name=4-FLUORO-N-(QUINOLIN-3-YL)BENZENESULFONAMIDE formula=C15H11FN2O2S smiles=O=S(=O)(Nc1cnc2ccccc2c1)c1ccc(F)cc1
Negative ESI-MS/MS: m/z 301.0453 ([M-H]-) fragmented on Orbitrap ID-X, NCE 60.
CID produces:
#            m/z          Abund (%)
1            95.0296      6.6
2            111.0245     9.7
3            116.0499     3.0
4            141.0451     7.5
5            142.0528     18.2
6            143.0607     100.0
7            158.9913     11.1
8            210.0714     6.9
9            235.0667     43.3
10           237.0823     10.4
11           301.0442     9.8
